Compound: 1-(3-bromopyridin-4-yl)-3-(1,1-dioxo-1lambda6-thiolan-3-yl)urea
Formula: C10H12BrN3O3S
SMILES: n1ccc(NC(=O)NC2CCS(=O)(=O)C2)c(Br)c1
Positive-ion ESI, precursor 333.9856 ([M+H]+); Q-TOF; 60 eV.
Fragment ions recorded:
# +++ >30%
172.9716 [C5H6BrN2+], 94.0532 [C5H6N2+], 93.0456 [C5H5N2+]
# ++ 5-30%
198.9507 [C6H4BrN2O+], 120.0324 [C6H4N2O+]
# + <5%
119.0245 [C6H3N2O+], 92.0381 [C5H4N2+], 66.0346 [C4H4N+]
CCS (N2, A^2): 169.9
